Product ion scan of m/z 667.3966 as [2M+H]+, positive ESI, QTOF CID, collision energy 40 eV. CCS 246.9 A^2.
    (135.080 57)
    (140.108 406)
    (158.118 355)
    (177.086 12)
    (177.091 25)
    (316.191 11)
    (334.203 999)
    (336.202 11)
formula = C19H27NO4
fragments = 334.203 C19H28NO4+, 158.118 C8H16NO2+, 140.108 C8H14NO+
smiles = C1(CCC(=O)O)CCCCN1C(=O)CC(C)c1cccc(OC)c1
